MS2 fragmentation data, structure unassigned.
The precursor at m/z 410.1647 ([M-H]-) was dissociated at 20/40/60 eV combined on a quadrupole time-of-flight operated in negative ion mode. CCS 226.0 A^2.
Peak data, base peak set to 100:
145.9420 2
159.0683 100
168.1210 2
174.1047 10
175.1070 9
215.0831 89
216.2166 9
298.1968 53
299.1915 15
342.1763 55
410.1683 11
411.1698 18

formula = C23H26ClN3O2
groups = amide; lactam; tertiary amine; benzene ring; pyrrolidine; aryl chloride
smiles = CC1(C)C(=O)Nc2cc(C(=O)NCC(c3ccccc3Cl)N3CCCC3)ccc21
